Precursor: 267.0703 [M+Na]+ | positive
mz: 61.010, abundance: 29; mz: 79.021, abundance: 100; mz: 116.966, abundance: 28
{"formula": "C8H12N4O5", "groups": "amide, alcohol", "smiles": "NC(=O)c1ncn(C2OC(CO)C(O)C2O)n1", "name": "ribavirin", "main_family": "Trichocomaceae", "instrument": "Orbitrap ID-X", "collision_energy": "NCE 60"}
